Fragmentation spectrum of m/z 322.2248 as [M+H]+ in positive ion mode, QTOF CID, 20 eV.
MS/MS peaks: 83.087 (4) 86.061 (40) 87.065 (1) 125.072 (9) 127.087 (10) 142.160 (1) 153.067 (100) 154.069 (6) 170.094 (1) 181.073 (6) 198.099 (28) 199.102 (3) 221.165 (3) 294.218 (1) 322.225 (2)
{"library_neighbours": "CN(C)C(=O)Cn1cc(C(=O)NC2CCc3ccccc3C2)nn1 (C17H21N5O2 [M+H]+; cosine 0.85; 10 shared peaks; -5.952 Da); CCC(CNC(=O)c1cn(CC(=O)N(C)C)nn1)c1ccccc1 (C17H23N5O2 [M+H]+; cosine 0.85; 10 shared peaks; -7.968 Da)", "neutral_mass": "321.2165", "candidate_formulas": "C15H32ClN3O2 (-2.4 ppm), C16H27N5O2 (+3.3 ppm), C11H28ClN9 (+5.9 ppm); 10 CHNOPSFCl formulas within 10 ppm", "formula": "C16H27N5O2", "smiles": "CCCCC(NC(=O)c1cn(CC(=O)N(C)C)nn1)C1CCC1", "name": "N-(1-cyclobutylpentyl)-1-[(dimethylcarbamoyl)methyl]-1H-1,2,3-triazole-4-carboxamide"}
